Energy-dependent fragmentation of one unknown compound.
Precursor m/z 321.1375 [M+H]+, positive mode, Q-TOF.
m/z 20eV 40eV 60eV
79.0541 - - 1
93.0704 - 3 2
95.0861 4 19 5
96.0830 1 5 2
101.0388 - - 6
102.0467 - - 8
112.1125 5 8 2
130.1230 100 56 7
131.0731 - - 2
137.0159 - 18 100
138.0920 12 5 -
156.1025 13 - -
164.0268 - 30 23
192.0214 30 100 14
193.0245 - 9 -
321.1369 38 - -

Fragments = 192.0214 C10H7ClNO+, 164.0268 C9H7ClN+, 156.1025 C8H14NO2+, 138.0920 C8H12NO+, 130.1230 C7H16NO+, 95.0861 C7H11+
Formula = C17H21ClN2O2
Smiles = Cc1cc(Cl)cc2cc(C(=O)N3CCC(CO)CC3C)[nH]c12
